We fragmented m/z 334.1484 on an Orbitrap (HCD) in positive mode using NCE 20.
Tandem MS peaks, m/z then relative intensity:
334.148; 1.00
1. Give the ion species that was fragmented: [M+Na]+
2. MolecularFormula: C13H21N5O4
3. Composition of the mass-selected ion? C13H21N5NaO4+
